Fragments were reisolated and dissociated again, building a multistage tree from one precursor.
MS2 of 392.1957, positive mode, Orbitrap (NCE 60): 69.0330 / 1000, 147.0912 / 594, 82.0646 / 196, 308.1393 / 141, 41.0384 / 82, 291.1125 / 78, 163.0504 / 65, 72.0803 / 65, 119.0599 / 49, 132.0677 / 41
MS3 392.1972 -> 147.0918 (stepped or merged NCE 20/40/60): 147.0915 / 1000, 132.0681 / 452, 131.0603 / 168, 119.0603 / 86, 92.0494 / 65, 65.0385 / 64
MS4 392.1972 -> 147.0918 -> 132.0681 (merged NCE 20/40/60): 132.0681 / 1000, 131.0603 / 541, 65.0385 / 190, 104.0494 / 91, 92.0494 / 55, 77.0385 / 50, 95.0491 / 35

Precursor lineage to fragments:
C23H26N3O3+ -(C14H15NO3)-> C9H11N2+ -(CH3)-> C8H8N2+
Which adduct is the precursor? [M+H]+. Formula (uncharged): C23H25N3O3. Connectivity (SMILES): CCC1=Nc2ccccc2N=C(NC(=O)C2CC2)C1c1ccc(OC)c(OC)c1.
